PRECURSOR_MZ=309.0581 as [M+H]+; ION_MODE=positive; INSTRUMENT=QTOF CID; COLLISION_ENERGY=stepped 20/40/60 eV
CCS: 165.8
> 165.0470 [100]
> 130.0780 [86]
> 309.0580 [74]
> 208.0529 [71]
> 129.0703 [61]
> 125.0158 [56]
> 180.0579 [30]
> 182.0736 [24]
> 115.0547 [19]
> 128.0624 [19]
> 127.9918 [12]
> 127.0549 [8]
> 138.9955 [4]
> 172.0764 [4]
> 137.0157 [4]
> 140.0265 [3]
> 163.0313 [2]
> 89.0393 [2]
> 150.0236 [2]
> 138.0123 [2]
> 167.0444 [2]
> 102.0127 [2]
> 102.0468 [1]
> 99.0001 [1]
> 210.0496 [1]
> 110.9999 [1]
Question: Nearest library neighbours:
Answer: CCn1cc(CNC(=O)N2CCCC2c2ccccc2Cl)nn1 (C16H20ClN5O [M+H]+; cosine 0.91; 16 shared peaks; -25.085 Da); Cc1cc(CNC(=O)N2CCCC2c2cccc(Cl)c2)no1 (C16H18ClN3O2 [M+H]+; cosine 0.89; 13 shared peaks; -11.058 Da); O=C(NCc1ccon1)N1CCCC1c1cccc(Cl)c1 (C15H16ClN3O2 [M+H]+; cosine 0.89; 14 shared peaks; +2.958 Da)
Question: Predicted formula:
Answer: C13H13ClN4OS
Question: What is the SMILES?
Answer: O=C(Nc1cnns1)N1CCCC1c1ccccc1Cl
Question: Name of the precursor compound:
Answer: 2-(2-chlorophenyl)-N-(1,2,3-thiadiazol-5-yl)pyrrolidine-1-carboxamide
